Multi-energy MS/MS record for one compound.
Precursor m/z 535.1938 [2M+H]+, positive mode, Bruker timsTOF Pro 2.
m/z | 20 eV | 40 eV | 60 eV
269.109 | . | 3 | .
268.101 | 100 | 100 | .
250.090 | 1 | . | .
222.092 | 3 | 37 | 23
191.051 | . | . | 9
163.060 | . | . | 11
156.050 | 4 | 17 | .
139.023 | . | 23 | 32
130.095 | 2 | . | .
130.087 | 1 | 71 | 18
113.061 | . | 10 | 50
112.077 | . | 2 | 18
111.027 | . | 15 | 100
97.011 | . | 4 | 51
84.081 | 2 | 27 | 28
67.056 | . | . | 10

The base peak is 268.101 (C13H18NO3S+) when the collision energy is low and 111.027 (C6H7S+) when it is high.
Question: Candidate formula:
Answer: C13H17NO3S
Question: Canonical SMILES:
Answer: C(Cc1ccsc1)C(=O)NC(C)(C(=O)O)C1CC1
